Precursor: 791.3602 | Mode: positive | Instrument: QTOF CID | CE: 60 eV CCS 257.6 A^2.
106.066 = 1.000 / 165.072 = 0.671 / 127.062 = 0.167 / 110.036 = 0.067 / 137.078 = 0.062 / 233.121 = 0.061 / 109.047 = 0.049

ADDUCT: [2M+H]+
NEUTRAL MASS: 395.1758
FORMULA: C21H22FN5O2
SMILES: c1cnccc1CCn1ccc(NC(=O)NC2CCCOc3cc(F)ccc32)n1
